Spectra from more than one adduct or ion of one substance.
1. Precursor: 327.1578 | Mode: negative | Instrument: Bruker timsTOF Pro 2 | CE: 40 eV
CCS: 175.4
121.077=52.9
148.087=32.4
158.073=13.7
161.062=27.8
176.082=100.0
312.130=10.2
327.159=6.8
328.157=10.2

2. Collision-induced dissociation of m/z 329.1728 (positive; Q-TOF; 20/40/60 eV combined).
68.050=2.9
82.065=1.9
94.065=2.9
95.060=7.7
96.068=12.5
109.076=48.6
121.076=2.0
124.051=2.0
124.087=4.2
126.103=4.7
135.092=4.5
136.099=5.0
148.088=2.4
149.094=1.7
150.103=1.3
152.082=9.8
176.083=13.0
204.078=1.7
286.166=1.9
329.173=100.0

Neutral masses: 328.1651 from 327.1578 as [M-H]-, 328.1655 from 329.1728 as [M+H]+.
Question: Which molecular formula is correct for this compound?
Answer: C16H20N6O2
Question: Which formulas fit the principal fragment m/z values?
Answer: from the [M+H]+ precursor, 176.083 C9H10N3O+; 152.082 C7H10N3O+; 109.076 C6H9N2+; 96.068 C5H8N2+; 95.060 C5H7N2+
Question: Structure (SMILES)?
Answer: Cc1nc2cc(=O)[nH]n2c(C)c1CC(=O)NCCc1cncn1C
